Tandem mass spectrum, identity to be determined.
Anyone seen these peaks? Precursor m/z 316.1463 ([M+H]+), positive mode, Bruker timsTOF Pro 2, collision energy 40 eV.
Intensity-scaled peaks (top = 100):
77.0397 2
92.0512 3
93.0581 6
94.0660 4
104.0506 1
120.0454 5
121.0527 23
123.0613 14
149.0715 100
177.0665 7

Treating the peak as [M+H]+ leaves a neutral of 316.1463 - 1.0073 = 315.1390 Da.
formula_candidates=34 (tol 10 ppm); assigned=C17H18FN3O2; error=+2.3 ppm; rdbe=10
Fragments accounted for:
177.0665 C9H9N2O2+, loss of C8H10FN
123.0613 C8H8F+, loss of C9H11N3O2
121.0527 C7H7NO+, loss of C10H12FN2O
Pieces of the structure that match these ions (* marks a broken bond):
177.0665 *C(=O)Cn1nc(C2CC2)ccc1=O
123.0613 *Cc1ccc(C)c(F)c1
The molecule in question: 2-(3-cyclopropyl-6-oxo-1,6-dihydropyridazin-1-yl)-N-[(3-fluoro-4-methylphenyl)methyl]acetamide (C17H18FN3O2), SMILES n1(CC(=O)NCc2ccc(C)c(F)c2)nc(C2CC2)ccc1=O.
